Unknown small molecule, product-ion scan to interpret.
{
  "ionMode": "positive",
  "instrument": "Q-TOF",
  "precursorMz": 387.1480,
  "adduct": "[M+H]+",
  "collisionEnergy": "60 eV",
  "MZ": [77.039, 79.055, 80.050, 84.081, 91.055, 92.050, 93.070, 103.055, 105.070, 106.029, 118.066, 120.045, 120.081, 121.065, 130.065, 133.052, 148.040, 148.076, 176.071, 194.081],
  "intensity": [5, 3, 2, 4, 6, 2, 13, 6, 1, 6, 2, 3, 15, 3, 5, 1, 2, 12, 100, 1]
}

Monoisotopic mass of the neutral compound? 386.1397. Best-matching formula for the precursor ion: C21H24ClN2O3+. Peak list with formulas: 176.071 C10H10NO2+, 148.076 C9H10NO+, 120.081 C8H10N+, 103.055 C8H7+, 93.070 C7H9+. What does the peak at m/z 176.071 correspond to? C10H10NO2+. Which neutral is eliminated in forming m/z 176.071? C11H14ClNO. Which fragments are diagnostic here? 84.081 = tetrahydropyridinium (piperidine type); 77.039 = phenyl. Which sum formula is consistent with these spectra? C21H23ClN2O3. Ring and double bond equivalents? 11. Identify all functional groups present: amide, benzene ring, pyridine, piperidine, aryl chloride. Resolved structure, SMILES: O=C(c1cc2c([nH]c1=O)CCCC2)N1CCCC(Oc2ccccc2Cl)C1.
